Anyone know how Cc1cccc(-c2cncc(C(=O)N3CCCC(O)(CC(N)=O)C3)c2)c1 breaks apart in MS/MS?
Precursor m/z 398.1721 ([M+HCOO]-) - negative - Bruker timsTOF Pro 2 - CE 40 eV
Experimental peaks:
96.0468 (3), 156.0833 (3), 168.0801 (7), 168.0848 (10), 250.0757 (6), 275.1179 (8), 293.1311 (100)
CCS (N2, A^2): 191.4
